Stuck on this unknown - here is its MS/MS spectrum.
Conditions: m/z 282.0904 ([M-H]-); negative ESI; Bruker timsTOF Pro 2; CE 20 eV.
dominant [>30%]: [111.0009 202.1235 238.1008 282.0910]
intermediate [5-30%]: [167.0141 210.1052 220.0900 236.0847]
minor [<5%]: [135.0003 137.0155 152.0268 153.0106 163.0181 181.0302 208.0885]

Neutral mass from [M-H]-: 282.0904 + 1.0073 = 283.0977 Da.
At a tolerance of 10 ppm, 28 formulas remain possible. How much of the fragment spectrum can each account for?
C14H18ClNO3 +0.5 ppm, 87%
C13H18NO4P +1.2 ppm, 87%
C10H19FNO5P -2.9 ppm, 84%
C7H15ClFN7O2 +6.0 ppm, 84%
Tie-break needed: C14H18ClNO3 = C13H18NO4P on fragment coverage. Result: C14H18ClNO3 (+0.5 ppm, RDBE 6).
With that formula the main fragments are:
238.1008 C13H17ClNO-, loss of carbon dioxide (CO2)
236.0847 C13H15ClNO-, loss of formic acid (or H2O + CO) (CH2O2)
220.0900 C13H15ClN-, loss of CH2O3
202.1235 C13H16NO-, loss of CHClO2
111.0009 C6H4Cl-, loss of C8H13NO3
Top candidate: 2-[1-(4-chlorophenyl)-N-(2,2-dimethylpropyl)formamido]acetic acid, C14H18ClNO3, SMILES CC(C)(C)CN(CC(=O)O)C(=O)c1ccc(Cl)cc1
